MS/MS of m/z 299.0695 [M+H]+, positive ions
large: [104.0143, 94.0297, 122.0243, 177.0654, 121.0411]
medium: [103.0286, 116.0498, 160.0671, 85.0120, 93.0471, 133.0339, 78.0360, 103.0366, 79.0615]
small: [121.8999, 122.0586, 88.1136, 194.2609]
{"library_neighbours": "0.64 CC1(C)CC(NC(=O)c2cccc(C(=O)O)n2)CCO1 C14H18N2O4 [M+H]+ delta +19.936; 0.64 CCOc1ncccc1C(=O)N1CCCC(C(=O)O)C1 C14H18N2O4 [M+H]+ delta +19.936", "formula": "C12H14N2O5S", "smiles": "CC1(NC(=O)c2cccc(C(=O)O)n2)CCS(=O)(=O)C1", "instrument": "Bruker timsTOF Pro 2", "collision_energy": "60 eV", "ccs": "167.9"}
